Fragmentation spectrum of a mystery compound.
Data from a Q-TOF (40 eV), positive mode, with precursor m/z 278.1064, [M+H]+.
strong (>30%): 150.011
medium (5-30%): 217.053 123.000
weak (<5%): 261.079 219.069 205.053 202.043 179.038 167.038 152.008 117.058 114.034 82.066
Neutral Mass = 277.0982
Formula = C14H16ClN3O
Rdbe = 8
Smiles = N#Cc1cc(Cl)ccc1CN1CCC(CC(N)=O)C1
